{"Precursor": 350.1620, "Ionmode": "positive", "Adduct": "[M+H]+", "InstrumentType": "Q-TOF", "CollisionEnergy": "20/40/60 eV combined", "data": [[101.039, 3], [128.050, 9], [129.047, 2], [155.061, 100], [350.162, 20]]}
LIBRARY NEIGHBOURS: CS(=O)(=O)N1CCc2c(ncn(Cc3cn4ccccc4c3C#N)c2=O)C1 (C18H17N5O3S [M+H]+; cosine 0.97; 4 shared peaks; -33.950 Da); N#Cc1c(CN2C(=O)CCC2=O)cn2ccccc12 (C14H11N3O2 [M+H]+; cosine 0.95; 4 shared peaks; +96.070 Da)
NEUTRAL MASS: 349.1539
CANDIDATE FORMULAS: C19H19N5O2 (+2.4 ppm), C18H24ClN3O2 (-2.8 ppm), C11H24ClN9S (-4.8 ppm), C16H23N5O2S (-7.2 ppm), C10H22F3N5O5 (-7.4 ppm); 55 CHNOPSFCl formulas within 10 ppm
FORMULA: C19H19N5O2
FRAGMENTS: 155.061 C10H7N2+, 128.050 C9H6N+
GROUPS: tertiary amine; nitrile; pyridine; pyrrolidine
SMILES: c1(C#N)c(CN2CC3COCC3(c3nnc(C)o3)C2)cn2ccccc12
